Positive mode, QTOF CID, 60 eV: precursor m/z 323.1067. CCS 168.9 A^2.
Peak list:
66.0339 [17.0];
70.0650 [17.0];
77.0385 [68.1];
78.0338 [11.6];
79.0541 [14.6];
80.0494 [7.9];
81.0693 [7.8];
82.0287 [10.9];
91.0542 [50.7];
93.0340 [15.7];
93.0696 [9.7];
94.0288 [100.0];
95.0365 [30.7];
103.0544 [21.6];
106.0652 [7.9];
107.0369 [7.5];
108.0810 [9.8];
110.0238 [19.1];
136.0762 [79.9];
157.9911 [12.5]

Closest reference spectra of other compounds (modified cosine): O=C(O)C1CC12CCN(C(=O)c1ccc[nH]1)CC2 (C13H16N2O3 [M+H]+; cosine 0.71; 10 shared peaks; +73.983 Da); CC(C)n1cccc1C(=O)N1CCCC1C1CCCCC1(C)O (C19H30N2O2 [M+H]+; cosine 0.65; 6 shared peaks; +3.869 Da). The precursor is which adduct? [M+H]+. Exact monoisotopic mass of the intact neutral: 322.0987. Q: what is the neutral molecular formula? C15H18N2O4S. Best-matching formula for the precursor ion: C15H19N2O4S+. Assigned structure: CCOc1ccc(S(=O)(=O)N2CCCC2c2ccco2)cn1.
